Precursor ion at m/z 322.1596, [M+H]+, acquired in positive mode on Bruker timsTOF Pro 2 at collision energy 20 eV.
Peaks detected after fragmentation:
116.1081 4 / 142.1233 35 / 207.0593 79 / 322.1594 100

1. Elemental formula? C16H23N3O2S
2. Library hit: 2-[1-(2-ethylmorpholin-4-yl)ethyl]-5,6-dimethyl-3H,4H-thieno[2,3-d]pyrimidin-4-one
3. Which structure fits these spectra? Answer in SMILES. CCC1CN(C(C)c2nc3sc(C)c(C)c3c(=O)[nH]2)CCO1
